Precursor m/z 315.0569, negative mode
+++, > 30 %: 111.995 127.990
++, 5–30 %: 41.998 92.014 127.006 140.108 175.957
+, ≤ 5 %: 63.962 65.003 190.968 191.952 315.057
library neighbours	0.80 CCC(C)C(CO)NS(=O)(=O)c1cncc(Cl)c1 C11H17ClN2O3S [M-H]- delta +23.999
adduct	[M-H]-
formula	C13H17ClN2O3S
smiles	O=S(=O)(NC(=O)C1CCCC1(C)C)c1cncc(Cl)c1
instrument	Orbitrap ID-X
collision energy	NCE 60
